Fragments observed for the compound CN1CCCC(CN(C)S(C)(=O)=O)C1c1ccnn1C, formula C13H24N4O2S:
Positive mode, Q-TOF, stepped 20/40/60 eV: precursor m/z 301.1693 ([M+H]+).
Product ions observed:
s (> 30 %): 122.0274 [C3H8NO2S+], 192.1500 [C11H18N3+], 301.1699 [C13H25N4O2S+] | m (5–30 %): 95.0606 [C5H7N2+], 96.0807 [C6H10N+], 110.0969 [C7H12N+], 135.0920 [C8H11N2+], 161.1074 [C10H13N2+], 219.1167 [C9H19N2O2S+], 270.1277 [C12H20N3O2S+] | w (≤ 5 %): 94.0654 [C6H8N+], 133.0759 [C8H9N2+]
